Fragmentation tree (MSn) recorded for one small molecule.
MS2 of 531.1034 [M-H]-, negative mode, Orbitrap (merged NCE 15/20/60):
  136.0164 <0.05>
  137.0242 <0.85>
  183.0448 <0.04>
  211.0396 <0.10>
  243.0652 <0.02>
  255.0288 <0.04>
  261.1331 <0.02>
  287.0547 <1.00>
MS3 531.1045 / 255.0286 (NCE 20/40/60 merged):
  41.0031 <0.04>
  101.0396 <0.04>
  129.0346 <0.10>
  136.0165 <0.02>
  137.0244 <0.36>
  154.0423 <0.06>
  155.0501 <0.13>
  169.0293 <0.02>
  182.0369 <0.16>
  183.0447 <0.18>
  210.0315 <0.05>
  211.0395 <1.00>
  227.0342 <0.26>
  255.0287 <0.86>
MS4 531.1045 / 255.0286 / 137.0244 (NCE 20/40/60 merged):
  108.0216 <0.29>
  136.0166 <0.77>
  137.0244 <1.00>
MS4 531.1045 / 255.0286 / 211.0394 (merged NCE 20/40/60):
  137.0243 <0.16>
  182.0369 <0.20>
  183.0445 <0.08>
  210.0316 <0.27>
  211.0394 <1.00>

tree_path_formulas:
C27H19N2O10-, minus C13H12N2O5 gives C14H7O5-, minus C7H2O2 gives C7H5O3-
C27H19N2O10-, minus C13H12N2O5 gives C14H7O5-, minus CO2 gives C13H7O3-
{"formula": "C27H20N2O10", "name": "Dethiosecoemestrin", "smiles": "COc1ccc(C(=O)OC2C=COC=C3C=C4C(=O)N(C)C(=O)C(=O)N4C32)cc1Oc1cc(C=O)ccc1O"}
